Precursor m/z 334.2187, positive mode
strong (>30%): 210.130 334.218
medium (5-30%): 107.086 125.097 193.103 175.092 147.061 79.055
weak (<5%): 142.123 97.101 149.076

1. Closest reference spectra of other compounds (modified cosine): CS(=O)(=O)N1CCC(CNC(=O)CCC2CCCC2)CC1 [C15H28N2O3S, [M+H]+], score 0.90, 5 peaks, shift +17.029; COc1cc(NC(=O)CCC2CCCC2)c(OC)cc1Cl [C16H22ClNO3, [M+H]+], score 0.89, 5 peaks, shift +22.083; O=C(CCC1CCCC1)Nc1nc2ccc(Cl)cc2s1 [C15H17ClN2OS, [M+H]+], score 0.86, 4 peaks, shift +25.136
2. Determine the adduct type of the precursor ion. [M+H]+
3. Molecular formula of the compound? C20H28FNO2
4. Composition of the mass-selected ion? C20H29FNO2+
5. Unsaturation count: 7
6. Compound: 3-cyclopentyl-N-{[4-(3-fluorophenyl)oxan-4-yl]methyl}propanamide
7. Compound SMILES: O=C(CCC1CCCC1)NCC1(c2cccc(F)c2)CCOCC1
8. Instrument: Bruker timsTOF Pro 2
9. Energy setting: 20 eV
10. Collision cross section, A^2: 184.6
